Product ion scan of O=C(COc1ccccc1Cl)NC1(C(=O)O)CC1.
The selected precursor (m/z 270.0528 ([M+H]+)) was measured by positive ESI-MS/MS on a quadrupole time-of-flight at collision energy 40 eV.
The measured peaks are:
peak 69.0574 79 C4H7N+, peak 77.0383 98 C6H5+, peak 97.0523 999 C5H7NO+, peak 110.9997 225 C6H4Cl+, peak 113.0157 139 C6H6Cl+, peak 132.0800 67
Ion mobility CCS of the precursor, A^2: 154.8
